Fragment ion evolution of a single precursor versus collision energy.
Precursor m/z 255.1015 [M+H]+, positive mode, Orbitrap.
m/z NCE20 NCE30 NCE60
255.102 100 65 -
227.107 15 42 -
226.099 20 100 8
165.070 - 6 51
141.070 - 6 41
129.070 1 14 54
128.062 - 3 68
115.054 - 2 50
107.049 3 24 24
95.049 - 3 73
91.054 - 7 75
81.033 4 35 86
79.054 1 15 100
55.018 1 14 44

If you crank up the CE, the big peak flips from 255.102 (C16H15O3+) to 79.054 (C6H7+).
Annotate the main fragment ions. 227.107 C15H15O2+; 226.099 C15H14O2+; 141.070 C11H9+; 129.070 C10H9+; 128.062 C10H8+; 115.054 C9H7+; 107.049 C7H7O+; 95.049 C6H7O+. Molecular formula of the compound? C16H14O3. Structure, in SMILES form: O=C1C(=Cc2ccco2)CCCC1=Cc1ccco1.
